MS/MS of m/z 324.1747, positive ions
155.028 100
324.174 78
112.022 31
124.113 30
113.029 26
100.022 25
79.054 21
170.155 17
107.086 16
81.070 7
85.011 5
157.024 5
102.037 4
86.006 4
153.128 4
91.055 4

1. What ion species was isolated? [M+H]+
2. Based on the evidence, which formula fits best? C16H25N3O2S
3. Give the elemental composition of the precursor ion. C16H26N3O2S+
4. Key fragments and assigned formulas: 170.155 C10H20NO+; 155.028 C6H7N2OS+; 124.113 C8H14N+; 113.029 C5H7NS+; 112.022 C5H6NS+; 107.086 C8H11+; 100.022 C4H6NS+; 79.054 C6H7+
5. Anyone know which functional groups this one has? urea; thiazole
6. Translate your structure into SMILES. CCOC1CC(NC(=O)NCc2scnc2C)C12CCCC2
7. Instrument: Bruker timsTOF Pro 2
8. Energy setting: 20/40/60 eV combined
9. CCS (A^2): 185.8
